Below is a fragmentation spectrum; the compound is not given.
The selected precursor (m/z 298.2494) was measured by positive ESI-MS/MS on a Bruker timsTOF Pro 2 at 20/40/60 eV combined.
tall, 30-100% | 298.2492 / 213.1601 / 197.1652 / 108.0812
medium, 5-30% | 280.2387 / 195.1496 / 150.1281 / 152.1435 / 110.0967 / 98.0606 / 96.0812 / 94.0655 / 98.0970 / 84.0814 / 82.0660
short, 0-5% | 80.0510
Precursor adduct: [M+H]+. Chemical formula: C16H31N3O2. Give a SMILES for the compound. N(C(=O)CN1CCC(O)(CN2CCCCC2)CC1)C(C)C.
